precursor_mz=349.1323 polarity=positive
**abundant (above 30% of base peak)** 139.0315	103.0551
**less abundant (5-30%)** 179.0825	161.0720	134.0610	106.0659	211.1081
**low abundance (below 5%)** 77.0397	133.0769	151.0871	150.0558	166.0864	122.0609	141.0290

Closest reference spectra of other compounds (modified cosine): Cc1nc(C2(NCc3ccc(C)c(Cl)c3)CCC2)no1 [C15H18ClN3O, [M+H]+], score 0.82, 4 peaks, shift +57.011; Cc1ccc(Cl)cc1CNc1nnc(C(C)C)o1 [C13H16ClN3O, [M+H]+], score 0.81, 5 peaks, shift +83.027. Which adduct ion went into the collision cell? [M+H]+. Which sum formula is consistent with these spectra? C18H21ClN2O3. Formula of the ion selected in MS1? C18H22ClN2O3+. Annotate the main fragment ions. 139.0315 C8H8Cl+; 134.0610 C8H8NO+; 103.0551 C8H7+. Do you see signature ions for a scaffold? 77.0397 = phenyl. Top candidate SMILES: COC(=O)c1ncoc1C1CCN(C(C)c2ccc(Cl)cc2)CC1. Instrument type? Bruker timsTOF Pro 2. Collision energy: 40 eV. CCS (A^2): 180.0.
